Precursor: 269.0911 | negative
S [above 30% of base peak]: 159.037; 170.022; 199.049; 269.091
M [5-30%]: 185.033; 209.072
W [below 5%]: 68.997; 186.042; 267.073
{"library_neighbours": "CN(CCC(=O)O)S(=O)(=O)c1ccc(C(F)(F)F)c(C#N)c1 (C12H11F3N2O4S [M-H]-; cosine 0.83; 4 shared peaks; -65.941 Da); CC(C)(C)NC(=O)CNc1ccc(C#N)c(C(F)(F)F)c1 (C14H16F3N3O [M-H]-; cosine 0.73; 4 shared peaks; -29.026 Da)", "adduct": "[M-H]-", "candidate_formulas": "C13H13F3N2O (+1.4 ppm), C10H14F4N2O2 (-2.8 ppm), C12H24Cl2S (+3.0 ppm); 28 CHNOPSFCl formulas within 10 ppm", "formula": "C13H13F3N2O", "rdbe": "7", "smiles": "N#Cc1ccc(C(F)(F)F)c(NCC(O)C2CC2)c1", "instrument": "Bruker timsTOF Pro 2", "collision_energy": "20 eV", "ccs": "154.7"}
